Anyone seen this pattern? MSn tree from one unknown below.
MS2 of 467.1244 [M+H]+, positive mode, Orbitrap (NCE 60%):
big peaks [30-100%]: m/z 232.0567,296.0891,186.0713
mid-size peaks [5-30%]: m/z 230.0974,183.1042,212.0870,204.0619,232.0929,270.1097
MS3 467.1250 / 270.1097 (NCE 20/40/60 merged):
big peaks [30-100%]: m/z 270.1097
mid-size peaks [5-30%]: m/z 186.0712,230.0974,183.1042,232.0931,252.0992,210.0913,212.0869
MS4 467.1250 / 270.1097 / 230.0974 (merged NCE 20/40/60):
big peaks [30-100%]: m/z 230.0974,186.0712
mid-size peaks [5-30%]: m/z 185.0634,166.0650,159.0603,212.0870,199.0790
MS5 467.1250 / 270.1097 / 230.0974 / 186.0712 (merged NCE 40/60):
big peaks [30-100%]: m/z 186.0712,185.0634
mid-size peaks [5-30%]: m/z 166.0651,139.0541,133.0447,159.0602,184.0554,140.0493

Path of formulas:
C22H22F3N2O4S+, minus C8H7NO3S gives C14H15F3NO+, minus F2H2 gives C14H13FNO+, minus C2H4O gives C12H9FN+
What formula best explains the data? C22H21F3N2O4S
Which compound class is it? Benzenoids > Benzene and substituted derivatives > Anilides
Which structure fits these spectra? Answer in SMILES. c1cc(NC(=O)c2cn(CCO)c(-c3ccccc3C(F)(F)F)c2C)ccc1S(C)(=O)=O
What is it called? Esaxerenone
